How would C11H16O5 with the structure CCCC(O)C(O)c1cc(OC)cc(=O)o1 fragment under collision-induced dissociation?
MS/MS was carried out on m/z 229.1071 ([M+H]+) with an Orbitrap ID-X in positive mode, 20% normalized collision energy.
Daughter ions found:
229.1076 7
211.0970 28
193.0863 6
157.0498 18
155.0341 5
153.0548 3
141.0548 36
139.0392 9
125.0234 100
111.0442 4
85.0648 4
71.0491 15
